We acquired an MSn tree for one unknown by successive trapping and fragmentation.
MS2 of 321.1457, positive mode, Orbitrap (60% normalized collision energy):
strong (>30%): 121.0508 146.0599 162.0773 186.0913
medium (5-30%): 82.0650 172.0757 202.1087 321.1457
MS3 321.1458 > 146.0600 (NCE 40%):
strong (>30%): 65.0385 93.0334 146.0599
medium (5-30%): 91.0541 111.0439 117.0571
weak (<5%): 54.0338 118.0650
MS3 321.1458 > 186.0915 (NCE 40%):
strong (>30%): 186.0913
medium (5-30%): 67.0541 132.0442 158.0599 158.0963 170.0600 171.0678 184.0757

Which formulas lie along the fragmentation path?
C17H17N6O+ -(C8H9N5)-> C9H8NO+
C17H17N6O+ -(C5H5N5)-> C12H12NO+
Adduct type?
[M+H]+
Which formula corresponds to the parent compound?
C17H16N6O
Give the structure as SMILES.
c1ccc2oc(C3CCCN(c4ccc5nncn5n4)C3)nc2c1
